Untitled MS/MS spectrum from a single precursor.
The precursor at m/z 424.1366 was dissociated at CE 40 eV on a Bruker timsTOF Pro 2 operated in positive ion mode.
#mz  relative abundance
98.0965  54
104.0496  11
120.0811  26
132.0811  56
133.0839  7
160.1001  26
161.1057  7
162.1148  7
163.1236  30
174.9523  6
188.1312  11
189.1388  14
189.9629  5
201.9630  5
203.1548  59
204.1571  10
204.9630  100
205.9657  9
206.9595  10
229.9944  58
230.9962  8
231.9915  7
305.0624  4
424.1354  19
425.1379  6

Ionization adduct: [M+H]+
Elemental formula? C19H25N3O4S2
Deduced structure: COC(=O)c1sccc1S(=O)(=O)NCC(C)N1CCN(c2ccccc2)CC1
